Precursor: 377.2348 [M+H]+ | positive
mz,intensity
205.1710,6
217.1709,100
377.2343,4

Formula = C23H28N4O
Groups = tertiary amine; benzene ring; piperazine; pyrimidine
Smiles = CC1(C)CN(CCc2nc3ccccc3c(=O)[nH]2)CCN1Cc1ccccc1
Instrument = Bruker timsTOF Pro 2
Collision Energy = 20 eV
Ccs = 196.5
